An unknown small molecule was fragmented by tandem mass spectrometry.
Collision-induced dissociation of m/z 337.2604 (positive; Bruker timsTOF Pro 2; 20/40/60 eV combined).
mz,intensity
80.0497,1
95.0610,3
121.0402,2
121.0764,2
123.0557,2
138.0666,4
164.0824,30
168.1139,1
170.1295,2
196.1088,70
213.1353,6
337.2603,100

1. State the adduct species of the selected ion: [M+H]+
2. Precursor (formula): C18H33N4O2+
3. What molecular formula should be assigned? C18H32N4O2
4. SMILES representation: COCCn1nc(C)c(NC(=O)NC(C)CC2CCCCC2)c1C
